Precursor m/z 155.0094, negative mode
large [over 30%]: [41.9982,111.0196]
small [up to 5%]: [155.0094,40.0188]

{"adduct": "[M-H]-", "formula": "C5H4N2O4", "fragments": "111.0196 C4H3N2O2-; 41.9982 CNO-", "neutral_losses": "CO2 (carbon dioxide) to 111.0196", "diagnostic_ions": "41.9982 = cyanate", "class": "Pyrimidines and pyrimidine derivatives", "smiles": "O=c1[nH]c(C(=O)O)cc(=O)[nH]1", "name": "Orotate", "instrument": "Orbitrap ID-X, MSn scans merged into one pseudo-MS2", "collision_energy": "NCE 15/20/40/60 merged"}
